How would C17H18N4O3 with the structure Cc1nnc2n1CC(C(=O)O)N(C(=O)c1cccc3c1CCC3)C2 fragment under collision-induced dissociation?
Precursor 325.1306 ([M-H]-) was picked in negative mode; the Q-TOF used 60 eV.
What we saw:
117.0704 100 C9H9-
159.0817 35 C11H11O-
170.0612 2 C11H8NO-
186.0922 56 C12H12NO-
